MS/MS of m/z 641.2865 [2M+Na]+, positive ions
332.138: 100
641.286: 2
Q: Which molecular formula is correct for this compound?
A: C18H19N3O2
Q: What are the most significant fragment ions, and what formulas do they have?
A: 332.138 C18H19N3NaO2+
Q: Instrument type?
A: Bruker timsTOF Pro 2
Q: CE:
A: stepped 20/40/60 eV
Q: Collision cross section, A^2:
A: 263.0
